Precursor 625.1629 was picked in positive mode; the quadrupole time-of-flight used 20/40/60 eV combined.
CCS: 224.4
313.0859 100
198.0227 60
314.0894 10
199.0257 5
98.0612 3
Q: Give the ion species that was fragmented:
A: [2M+H]+
Q: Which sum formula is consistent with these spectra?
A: C13H16N2O5S
Q: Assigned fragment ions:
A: 198.0227 C8H8NO3S+
Q: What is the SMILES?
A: Cc1cc(C(=O)N2CCC(C(=O)O)C2)ccc1S(N)(=O)=O
